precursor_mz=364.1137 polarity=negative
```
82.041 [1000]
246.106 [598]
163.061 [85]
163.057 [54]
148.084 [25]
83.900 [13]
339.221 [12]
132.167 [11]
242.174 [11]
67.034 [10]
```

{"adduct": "[M-H]-", "formula": "C17H20FN3O3S", "groups": "amide; sulfone; benzene ring; pyrazole; aryl fluoride", "smiles": "CC(CC(=O)Nc1ccnn1C1CCS(=O)(=O)C1)c1ccc(F)cc1", "instrument": "Bruker timsTOF Pro 2", "collision_energy": "40 eV", "ccs": "191.6"}
